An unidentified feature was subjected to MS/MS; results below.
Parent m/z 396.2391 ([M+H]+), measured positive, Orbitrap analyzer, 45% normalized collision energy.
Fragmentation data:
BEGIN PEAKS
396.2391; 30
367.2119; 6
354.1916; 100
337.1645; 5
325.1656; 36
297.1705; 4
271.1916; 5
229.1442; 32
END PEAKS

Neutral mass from [M+H]+: 396.2391 - 1.0073 = 395.2318 Da.
5 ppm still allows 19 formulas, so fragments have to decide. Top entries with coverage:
C22H37NOS2 +0.4 ppm, 83%
C22H29N5O2 -0.8 ppm, 100%
C14H33N7O4S +0.9 ppm, 83%
C17H30ClN9 +1.4 ppm, 100%
Fragment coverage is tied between C22H29N5O2 and C17H30ClN9; the assignment is C22H29N5O2 (-0.8 ppm, RDBE 11).
Here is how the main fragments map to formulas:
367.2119 C21H27N4O2+, loss of CH3N
354.1916 C19H24N5O2+, loss of propene (C3H6)
337.1645 C19H21N4O2+, loss of C3H9N
325.1656 C18H21N4O2+, loss of C4H9N
297.1705 C17H21N4O+, loss of C5H9NO
271.1916 C16H23N4+, loss of C6H7NO2
229.1442 C13H17N4+, loss of C9H13NO2
Q: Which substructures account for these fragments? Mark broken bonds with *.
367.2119 *C(=O)CCC(*)C(=O)N1CC2CN(c3nc4ccccc4n3C(C)C)CC2C1
354.1916 *n1c(N2CC3CN(C(=O)C4CCC(=O)NC4)CC3C2)nc2ccccc21
297.1705 *C(=O)N1CC2CN(c3nc4ccccc4n3C(C)C)CC2C1
271.1916 *N1CC2CN(c3nc4ccccc4n3C(C)C)CC2C1
Spectrum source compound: CC(C)n1c(N2CC3CN(C(=O)C4CCC(=O)NC4)CC3C2)nc2ccccc21, C22H29N5O2.
